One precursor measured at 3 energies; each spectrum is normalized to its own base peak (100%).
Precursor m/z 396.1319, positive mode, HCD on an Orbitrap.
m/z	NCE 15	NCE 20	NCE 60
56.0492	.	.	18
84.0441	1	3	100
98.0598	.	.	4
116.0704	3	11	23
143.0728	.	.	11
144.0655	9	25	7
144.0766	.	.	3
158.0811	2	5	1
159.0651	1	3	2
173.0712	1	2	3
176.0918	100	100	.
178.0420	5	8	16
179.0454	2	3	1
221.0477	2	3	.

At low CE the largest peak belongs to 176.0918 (C7H14NO4+); by high CE, 84.0441 (C4H6NO+) is largest.
Question: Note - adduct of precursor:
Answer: [M+H]+
Question: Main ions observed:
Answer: 178.0420 C10H9ClN+, 176.0918 C7H14NO4+, 144.0655 C6H10NO3+, 143.0728 C10H9N+, 116.0704 C5H10NO2+, 84.0441 C4H6NO+, 56.0492 C3H6N+
Question: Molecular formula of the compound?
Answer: C18H22ClN3O5
Question: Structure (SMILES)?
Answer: C(=O)(OC)C(CCC(=O)OC)NC(=O)NCCc1c[nH]c2ccc(Cl)cc12
